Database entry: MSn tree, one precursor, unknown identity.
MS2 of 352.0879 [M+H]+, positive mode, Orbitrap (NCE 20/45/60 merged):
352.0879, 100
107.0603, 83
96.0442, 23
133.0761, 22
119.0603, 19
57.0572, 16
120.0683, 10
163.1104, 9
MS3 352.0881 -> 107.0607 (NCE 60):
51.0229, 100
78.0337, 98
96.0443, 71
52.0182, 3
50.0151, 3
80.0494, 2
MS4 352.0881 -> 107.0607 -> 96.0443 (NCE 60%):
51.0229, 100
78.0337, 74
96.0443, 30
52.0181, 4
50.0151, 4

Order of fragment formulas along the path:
C16H19ClN3O2S+ -(C10H12ClNO2S)-> C6H7N2+
Anyone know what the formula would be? C16H18ClN3O2S. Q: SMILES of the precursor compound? Cc1c(Cl)cccc1S(=O)(=O)N(C)C1CN(c2ccccn2)C1.
